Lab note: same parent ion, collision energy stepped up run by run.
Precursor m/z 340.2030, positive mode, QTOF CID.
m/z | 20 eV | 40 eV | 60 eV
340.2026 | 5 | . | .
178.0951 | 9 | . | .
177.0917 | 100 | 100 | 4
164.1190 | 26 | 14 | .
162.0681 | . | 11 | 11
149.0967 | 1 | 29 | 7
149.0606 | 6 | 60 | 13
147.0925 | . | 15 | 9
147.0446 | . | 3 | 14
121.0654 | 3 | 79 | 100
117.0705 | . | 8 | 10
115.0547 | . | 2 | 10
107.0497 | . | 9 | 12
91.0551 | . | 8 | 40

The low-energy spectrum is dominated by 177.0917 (C11H13O2+), the high-energy spectrum by 121.0654 (C8H9O+).
Q: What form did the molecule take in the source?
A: [M+H]+
Q: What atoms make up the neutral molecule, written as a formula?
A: C20H25N3O2
Q: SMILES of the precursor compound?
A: COc1ccc2c(c1)C(NC1CCN(c3ccccn3)C1)CCCO2
